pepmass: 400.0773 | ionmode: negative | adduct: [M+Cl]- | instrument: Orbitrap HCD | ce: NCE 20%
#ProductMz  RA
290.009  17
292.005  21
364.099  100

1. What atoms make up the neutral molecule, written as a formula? C21H19NO3S
2. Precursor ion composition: C21H19ClNO3S-
3. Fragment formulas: 364.099 C21H18NO3S-
4. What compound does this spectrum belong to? N-[3-[2-(3,4-dimethylphenyl)-2-oxoethoxy]phenyl]thiophene-2-carboxamide
5. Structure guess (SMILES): Cc1ccc(C(=O)COc2cccc(NC(=O)c3cccs3)c2)cc1C
